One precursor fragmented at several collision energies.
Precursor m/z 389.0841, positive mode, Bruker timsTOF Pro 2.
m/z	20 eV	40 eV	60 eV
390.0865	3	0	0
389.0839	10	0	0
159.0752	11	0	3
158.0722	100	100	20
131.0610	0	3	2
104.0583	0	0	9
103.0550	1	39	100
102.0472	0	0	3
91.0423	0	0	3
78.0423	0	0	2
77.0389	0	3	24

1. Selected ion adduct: [M+H]+
2. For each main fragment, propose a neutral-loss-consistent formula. 103.0550 C8H7+, 77.0389 C6H5+
3. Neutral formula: C18H17ClN4O2S
4. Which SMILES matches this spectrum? c1cc2c(cc1Cl)C(N(C)Cc1cnn(-c3ccccc3)n1)CS2(=O)=O
